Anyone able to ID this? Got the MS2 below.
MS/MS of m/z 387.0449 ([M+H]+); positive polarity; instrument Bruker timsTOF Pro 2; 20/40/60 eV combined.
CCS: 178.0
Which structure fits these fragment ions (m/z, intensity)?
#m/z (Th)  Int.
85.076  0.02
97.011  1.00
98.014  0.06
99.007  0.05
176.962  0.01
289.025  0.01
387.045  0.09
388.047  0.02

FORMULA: C15H16Cl2N4O2S
SMILES: O=C(Cn1ncc(Cl)c(Cl)c1=O)N1CCN(Cc2cccs2)CC1
NAME: 4,5-dichloro-2-(2-oxo-2-{4-[(thiophen-2-yl)methyl]piperazin-1-yl}ethyl)-2,3-dihydropyridazin-3-one
